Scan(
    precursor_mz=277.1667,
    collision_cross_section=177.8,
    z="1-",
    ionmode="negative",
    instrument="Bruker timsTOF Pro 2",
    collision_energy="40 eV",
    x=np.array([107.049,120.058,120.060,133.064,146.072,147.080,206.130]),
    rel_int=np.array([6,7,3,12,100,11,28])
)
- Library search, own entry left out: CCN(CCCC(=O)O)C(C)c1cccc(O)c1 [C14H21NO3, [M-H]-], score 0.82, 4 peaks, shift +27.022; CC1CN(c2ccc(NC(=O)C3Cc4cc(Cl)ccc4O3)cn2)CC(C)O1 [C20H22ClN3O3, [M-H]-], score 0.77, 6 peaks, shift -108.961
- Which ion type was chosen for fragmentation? [M-H]-
- Molecular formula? C14H22N4O2
- Major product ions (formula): 206.130 C11H16N3O-, 146.072 C8H8N3-, 120.058 C6H6N3-
- Can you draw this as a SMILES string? CCNC(=O)Nc1ccc(N2CC(C)OC(C)C2)nc1
